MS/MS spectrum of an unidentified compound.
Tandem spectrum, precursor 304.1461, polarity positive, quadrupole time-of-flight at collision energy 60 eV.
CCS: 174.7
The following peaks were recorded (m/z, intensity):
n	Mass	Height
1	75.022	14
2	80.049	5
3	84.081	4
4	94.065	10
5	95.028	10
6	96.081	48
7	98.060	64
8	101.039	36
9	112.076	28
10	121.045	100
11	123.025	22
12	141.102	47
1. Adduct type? [M+H]+
2. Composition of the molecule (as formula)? C16H18FN3O2
3. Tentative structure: NC(=O)C1CCN(Cc2ncc(-c3ccc(F)cc3)o2)CC1
4. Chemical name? 1-{[5-(4-fluorophenyl)-1,3-oxazol-2-yl]methyl}piperidine-4-carboxamide
